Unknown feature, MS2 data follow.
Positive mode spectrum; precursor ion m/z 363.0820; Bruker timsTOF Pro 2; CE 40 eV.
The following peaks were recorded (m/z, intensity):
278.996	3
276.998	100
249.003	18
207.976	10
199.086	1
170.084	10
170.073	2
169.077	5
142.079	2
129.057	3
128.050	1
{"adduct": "[M+H]+", "fragments": "276.998 C12H10BrN2O+, 249.003 C11H10BrN2+, 170.084 C11H10N2+", "formula": "C16H19BrN4O", "groups": "amide, primary amine, benzene ring, pyrrolidine, pyrazole, aryl bromide", "smiles": "C1C(N)CCN1C(=O)c1ccc(-n2nc(C)c(Br)c2C)cc1"}
